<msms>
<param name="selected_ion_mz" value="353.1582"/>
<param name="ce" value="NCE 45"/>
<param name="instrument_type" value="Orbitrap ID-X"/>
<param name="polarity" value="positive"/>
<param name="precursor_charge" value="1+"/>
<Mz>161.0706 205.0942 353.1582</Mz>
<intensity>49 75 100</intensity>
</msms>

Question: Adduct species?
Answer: [M+Na]+
Question: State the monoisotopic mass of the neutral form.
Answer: 330.1692
Question: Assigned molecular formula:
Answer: C17H22N4O3
Question: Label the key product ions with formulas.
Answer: 205.0942 C9H14N2NaO2+; 161.0706 C9H9N2O+
Question: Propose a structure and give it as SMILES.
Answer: Cn1c(=O)n(CCC(=O)N2CCCC(C(N)=O)C2)c2ccccc21
